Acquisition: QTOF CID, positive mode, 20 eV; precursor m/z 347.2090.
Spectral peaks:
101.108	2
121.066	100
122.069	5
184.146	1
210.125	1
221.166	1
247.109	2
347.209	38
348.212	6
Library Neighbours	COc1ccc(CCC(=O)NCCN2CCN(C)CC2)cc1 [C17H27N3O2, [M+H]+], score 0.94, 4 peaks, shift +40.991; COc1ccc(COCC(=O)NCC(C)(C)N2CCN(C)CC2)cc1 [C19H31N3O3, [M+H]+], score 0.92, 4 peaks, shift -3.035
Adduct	[M+H]+
Candidate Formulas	C18H26N4O3 (+3.6 ppm), C15H30ClF3N2O (+5.3 ppm), C14H30F3N2O2P (+5.8 ppm); 27 CHNOPSFCl formulas within 10 ppm
Formula	C18H26N4O3
Fragments	121.066 C8H9O+
Groups	amide; methoxy; tertiary amine; urea; benzene ring
Smiles	COc1ccc(CN2CCCN(C(=O)C3(NC(N)=O)CC3)CC2)cc1
